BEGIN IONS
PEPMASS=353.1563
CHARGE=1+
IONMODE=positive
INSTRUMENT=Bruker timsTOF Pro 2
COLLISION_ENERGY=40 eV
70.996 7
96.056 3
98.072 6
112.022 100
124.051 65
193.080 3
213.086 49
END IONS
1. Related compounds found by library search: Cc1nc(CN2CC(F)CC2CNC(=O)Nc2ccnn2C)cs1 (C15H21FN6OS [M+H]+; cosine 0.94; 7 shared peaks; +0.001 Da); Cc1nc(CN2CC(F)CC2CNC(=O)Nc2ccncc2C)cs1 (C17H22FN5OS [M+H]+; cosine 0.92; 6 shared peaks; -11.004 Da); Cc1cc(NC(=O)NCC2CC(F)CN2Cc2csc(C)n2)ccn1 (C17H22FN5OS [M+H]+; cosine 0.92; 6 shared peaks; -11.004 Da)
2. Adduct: [M+H]+
3. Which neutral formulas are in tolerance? C15H21FN6OS (+2.5 ppm), C17H19F3N4O (-5.9 ppm), C12H17FN10O2 (-8.4 ppm), C15H18F2N6O2 (+8.8 ppm); 62 CHNOPSFCl formulas within 10 ppm
4. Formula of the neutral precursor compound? C15H21FN6OS
5. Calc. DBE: 8
6. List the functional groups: tertiary amine, urea, pyrrolidine, pyrazole, thiazole
7. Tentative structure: Cc1nc(CN2CC(F)CC2CNC(=O)Nc2ccn(C)n2)cs1
